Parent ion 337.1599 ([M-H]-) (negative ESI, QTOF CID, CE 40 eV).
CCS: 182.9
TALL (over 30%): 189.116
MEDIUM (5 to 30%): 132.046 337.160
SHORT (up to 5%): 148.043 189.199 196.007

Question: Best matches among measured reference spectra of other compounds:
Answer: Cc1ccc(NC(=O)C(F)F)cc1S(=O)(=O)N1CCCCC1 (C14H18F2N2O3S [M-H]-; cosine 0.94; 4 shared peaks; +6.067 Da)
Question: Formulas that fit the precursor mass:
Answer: C25H22O (+0.3 ppm), C17H26N2O3S (+2.3 ppm), C17H26F4S (-5.8 ppm), C9H23ClN10O2 (-6.6 ppm); 44 CHNOPSFCl formulas within 10 ppm
Question: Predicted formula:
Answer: C17H26N2O3S
Question: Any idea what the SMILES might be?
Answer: C1CCCCN1S(=O)(=O)c1cc(NC(=O)C(C)(C)C)ccc1C
Question: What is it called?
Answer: 2,2-dimethyl-N-[4-methyl-3-(piperidine-1-sulfonyl)phenyl]propanamide
